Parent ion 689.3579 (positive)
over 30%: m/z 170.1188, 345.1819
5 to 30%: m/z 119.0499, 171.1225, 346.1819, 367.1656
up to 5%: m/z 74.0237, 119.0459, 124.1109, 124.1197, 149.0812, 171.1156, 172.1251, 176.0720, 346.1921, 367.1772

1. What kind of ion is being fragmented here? [2M+H]+
2. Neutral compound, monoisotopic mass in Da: 344.1736
3. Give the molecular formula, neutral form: C19H24N2O4
4. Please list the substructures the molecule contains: carboxylic acid, amide, benzene ring, pyrrolidine
5. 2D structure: Cc1ccccc1C(=O)NCC(=O)N1C(C(=O)O)CC2CCCCC21
6. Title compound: 1-{2-[(2-methylphenyl)formamido]acetyl}-octahydro-1H-indole-2-carboxylic acid
7. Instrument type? Bruker timsTOF Pro 2
8. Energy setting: 20/40/60 eV combined
9. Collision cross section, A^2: 260.0
